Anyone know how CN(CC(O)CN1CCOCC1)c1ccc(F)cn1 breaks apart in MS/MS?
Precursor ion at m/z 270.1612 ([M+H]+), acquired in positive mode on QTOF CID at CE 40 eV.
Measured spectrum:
low: 98.041 112.056 137.051 153.083 165.083 | mid: 96.025 100.076 144.103 183.094 | high: 139.067
